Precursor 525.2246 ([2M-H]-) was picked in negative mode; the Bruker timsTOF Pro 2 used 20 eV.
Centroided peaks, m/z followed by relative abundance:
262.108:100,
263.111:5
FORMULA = C14H17NO4
FRAGMENTS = 262.108 C14H16NO4-
